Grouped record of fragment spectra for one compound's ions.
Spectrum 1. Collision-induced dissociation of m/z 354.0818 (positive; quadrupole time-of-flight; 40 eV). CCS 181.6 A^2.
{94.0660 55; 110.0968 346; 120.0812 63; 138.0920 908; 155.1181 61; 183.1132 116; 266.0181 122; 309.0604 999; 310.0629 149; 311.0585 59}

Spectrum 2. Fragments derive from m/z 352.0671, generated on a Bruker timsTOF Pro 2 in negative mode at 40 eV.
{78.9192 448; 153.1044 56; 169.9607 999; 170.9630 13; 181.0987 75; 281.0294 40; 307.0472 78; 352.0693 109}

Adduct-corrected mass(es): 353.0745 from 354.0818 as [M+H]+, 353.0744 from 352.0671 as [M-H]-.
MolecularFormula: C15H20BrN3O2
Product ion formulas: from the [M-H]- precursor, 307.0472 C14H16BrN2O-, 181.0987 C9H13N2O2-, 169.9607 C6H5BrN-, 153.1044 C8H13N2O-, 78.9192 Br-
Structure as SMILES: CC(C(N)=O)N1CCC(C(=O)Nc2ccc(Br)cc2)CC1
